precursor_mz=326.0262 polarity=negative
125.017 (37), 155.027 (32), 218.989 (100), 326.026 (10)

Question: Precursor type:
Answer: [M-H]-
Question: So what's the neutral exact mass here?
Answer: 327.0332
Question: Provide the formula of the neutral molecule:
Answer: C14H14ClNO4S
Question: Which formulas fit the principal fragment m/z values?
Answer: 218.989 C8H8ClO3S-; 155.027 C8H8ClO-; 125.017 C7H6Cl-
Question: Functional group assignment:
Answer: phenol; methoxy; aniline nitrogen; sulfonamide; benzene ring; aryl chloride
Question: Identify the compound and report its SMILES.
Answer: COc1cc(C)c(Cl)cc1S(=O)(=O)Nc1ccccc1O
Question: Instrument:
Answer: Bruker timsTOF Pro 2
Question: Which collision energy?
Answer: stepped 20/40/60 eV
Question: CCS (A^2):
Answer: 168.2
